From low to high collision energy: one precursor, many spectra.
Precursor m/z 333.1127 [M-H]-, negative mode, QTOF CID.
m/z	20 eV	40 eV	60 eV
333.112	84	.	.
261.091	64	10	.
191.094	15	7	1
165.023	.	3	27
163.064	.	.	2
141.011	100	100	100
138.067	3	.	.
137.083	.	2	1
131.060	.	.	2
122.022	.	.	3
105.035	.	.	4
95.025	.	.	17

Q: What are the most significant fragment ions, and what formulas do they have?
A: 261.091 C13H14ClN4-, 191.094 C9H11N4O-, 141.011 C7H6ClO-
Q: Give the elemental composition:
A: C16H19ClN4O2
Q: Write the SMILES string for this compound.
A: Cc1ccc(Cl)c(OC(C)C(=O)Nc2nnc3n2CCCC3)c1
